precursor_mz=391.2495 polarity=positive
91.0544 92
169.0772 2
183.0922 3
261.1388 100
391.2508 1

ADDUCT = [M+H]+
CANDIDATE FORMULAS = C24H30N4O (+0.7 ppm), C19H36FN2O3P (-6.5 ppm), C13H30N10O4 (-7.5 ppm); 38 CHNOPSFCl formulas within 10 ppm
FORMULA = C24H30N4O
SMILES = C(N)C1CC(NCc2cn(Cc3ccccc3)nc2-c2ccc(C)cc2)CCO1
INSTRUMENT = Bruker timsTOF Pro 2
COLLISION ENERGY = 20/40/60 eV combined
CCS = 203.3
